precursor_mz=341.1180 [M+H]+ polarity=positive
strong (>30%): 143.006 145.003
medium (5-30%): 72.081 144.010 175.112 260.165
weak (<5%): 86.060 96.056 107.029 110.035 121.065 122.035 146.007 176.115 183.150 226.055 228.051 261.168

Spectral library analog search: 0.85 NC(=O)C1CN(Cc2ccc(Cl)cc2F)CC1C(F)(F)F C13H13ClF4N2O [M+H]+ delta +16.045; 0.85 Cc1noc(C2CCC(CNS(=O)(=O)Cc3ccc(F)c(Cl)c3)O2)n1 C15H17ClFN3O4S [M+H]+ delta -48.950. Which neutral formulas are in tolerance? C15H18ClFN4O2 (+1.4 ppm), C21H18F2S (+2.9 ppm), C12H22Cl2F4N2 (+3.3 ppm), C15H20N2O5S (+4.2 ppm); 82 CHNOPSFCl formulas within 10 ppm. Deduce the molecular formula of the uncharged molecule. C15H18ClFN4O2. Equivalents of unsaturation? 8. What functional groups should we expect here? alcohol, urea, benzene ring, pyrazole, aryl fluoride, aryl chloride. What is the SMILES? CC(C)(O)CNC(=O)Nc1ccnn1Cc1ccc(Cl)c(F)c1. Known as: 1-{1-[(4-chloro-3-fluorophenyl)methyl]-1H-pyrazol-5-yl}-3-(2-hydroxy-2-methylpropyl)urea. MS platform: Bruker timsTOF Pro 2. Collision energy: 40 eV. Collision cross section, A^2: 181.5.
